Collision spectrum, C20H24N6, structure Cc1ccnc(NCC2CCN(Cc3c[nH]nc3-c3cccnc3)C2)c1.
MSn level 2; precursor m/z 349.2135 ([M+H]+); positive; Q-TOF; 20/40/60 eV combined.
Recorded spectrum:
s >30%: 158.0717; 192.1499; 349.2137
m 5-30%: 109.0764; 118.0530; 121.0767; 130.0654; 131.0614
Collision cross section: 181.5
